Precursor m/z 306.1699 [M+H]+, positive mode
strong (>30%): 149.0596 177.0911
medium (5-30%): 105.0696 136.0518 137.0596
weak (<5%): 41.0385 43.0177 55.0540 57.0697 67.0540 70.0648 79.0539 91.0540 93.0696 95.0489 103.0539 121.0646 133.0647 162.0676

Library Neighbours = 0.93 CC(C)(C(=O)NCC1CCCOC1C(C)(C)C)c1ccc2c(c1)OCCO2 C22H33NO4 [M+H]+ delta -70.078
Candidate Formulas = C17H23NO4 (-0.3 ppm), C15H25F2NOS (+0.4 ppm), C10H23N7O2S (-2.5 ppm), C10H20F5N5 (-4.1 ppm), C18H19N5 (-4.7 ppm); 11 CHNOPSFCl formulas within 5 ppm
Formula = C17H23NO4
Smiles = CC(C)(C(=O)NC1CCOCC1)c1ccc2c(c1)OCCO2
Instrument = Orbitrap ID-X
Collision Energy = 60% (normalized)
